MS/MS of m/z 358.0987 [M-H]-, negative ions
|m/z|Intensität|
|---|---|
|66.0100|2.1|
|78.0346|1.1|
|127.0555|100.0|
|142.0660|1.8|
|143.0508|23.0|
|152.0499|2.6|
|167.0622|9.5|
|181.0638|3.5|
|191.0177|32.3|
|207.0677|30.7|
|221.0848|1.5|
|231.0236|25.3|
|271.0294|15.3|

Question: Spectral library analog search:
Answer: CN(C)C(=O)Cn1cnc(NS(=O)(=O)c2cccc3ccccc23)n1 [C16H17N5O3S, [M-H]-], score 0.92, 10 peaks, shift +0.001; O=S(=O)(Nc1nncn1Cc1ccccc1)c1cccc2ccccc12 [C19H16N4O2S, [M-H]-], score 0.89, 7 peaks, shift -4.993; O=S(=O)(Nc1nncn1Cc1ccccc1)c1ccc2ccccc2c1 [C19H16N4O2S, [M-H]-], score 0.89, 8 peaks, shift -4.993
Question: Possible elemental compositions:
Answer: C16H17N5O3S (+2.1 ppm), C11H18ClN9OS (+4.5 ppm), C17H10FN9 (+4.6 ppm), C11H21ClF2N5O2P (-8.3 ppm); 92 CHNOPSFCl formulas within 10 ppm
Question: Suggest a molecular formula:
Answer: C16H17N5O3S
Question: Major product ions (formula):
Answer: 271.0294 C12H7N4O2S-, 191.0177 C10H7O2S-, 127.0555 C10H7-
Question: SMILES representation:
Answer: CN(C)C(=O)Cn1cnc(NS(=O)(=O)c2ccc3ccccc3c2)n1
Question: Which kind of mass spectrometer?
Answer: Bruker timsTOF Pro 2
Question: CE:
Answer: 60 eV
Question: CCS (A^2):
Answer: 183.1
